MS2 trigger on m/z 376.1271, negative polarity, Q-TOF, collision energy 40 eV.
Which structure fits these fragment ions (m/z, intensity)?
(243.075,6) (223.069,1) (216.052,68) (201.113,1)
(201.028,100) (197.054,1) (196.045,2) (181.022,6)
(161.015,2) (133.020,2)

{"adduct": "[M-H]-", "formula": "C19H18F3N3O2", "smiles": "CC(=O)Nc1ccc(NC2CCN(c3ccccc3)C2=O)c(C(F)(F)F)c1", "name": "N-{4-[(2-oxo-1-phenylpyrrolidin-3-yl)amino]-3-(trifluoromethyl)phenyl}acetamide"}
